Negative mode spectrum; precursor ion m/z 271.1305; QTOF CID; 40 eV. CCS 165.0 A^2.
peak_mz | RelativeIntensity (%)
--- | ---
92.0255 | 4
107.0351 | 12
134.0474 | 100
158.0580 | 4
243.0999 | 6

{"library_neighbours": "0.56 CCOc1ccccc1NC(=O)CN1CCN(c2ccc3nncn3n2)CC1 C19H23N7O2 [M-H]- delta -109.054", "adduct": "[M-H]-", "formula": "C13H16N6O", "fragments": "243.0999 C11H11N6O-; 134.0474 C5H4N5-", "smiles": "O=C1CCC(Nc2nccn3cnnc23)C2(CCC2)N1"}
